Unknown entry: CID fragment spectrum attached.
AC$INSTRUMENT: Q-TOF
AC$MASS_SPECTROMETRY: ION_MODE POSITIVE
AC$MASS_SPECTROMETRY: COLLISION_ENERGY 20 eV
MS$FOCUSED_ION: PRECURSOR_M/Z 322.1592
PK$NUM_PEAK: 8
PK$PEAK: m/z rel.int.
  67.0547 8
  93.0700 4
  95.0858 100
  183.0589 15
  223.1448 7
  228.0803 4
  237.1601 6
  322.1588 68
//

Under [M+H]+, neutral M equals 322.1592 - 1.0073 = 321.1519 Da.
Formula: C16H23N3O2S, +2.6 ppm, RDBE 7 (one of 33 candidates at 10 ppm).
How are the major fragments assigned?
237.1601 C13H21N2O2+, loss of C3H3NS
228.0803 C9H14N3O2S+, loss of C7H10
223.1448 C12H19N2O2+, loss of C4H5NS
183.0589 C8H11N2OS+, loss of C8H13NO
95.0858 C7H11+, loss of C9H13N3O2S
93.0700 C7H9+, loss of C9H15N3O2S
67.0547 C5H7+, loss of C11H17N3O2S
Answer: C16H23N3O2S, O=C(CN1CCOC(c2nccs2)C1)NC(C1CC1)C1CC1
